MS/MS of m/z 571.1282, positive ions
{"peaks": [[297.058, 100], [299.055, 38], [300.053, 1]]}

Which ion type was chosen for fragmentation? [2M+Na]+. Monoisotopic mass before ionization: 274.0684. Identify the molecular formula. C12H13ClF2N2O. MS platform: Bruker timsTOF Pro 2. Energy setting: 40 eV. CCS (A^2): 235.3.
